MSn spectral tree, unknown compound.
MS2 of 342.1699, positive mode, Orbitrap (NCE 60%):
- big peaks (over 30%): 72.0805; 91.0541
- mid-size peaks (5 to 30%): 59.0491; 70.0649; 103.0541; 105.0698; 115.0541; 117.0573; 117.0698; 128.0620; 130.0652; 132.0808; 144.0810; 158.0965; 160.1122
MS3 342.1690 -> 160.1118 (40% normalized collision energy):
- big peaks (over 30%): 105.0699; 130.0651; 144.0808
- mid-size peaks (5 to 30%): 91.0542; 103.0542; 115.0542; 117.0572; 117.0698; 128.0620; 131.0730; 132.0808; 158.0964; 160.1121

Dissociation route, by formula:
C20H24NO4+ -(C9H10O4)-> C11H14N+
adduct: [M+H]+
formula: C20H23NO4
smiles: c1ccccc1C1CN(CCOc2cccc(C(=O)O)c2)CC(C)O1
